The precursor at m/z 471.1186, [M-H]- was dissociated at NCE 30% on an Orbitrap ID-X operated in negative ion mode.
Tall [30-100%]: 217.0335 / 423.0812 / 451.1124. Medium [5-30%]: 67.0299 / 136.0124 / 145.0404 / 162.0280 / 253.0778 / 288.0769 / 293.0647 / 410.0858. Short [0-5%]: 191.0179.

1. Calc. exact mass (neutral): 472.1271
2. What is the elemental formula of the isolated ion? C22H15F4N6O2-
3. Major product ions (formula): 451.1124 C22H14F3N6O2-, 423.0812 C20H10F3N6O2-, 136.0124 C3HF3N3-
4. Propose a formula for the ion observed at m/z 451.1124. C22H14F3N6O2-
5. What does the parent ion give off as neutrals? FH (hydrogen fluoride) to 451.1124
6. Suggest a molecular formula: C22H16F4N6O2
7. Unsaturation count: 16
8. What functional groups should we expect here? amide, benzene ring, trifluoromethyl, aryl fluoride
9. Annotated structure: c12ccccc1c(Cc1ccc(F)c(C(=O)N3CCn4nc(C(F)(F)F)nc4C3)c1)n[nH]c2=O
10. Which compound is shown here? Fluzoparib
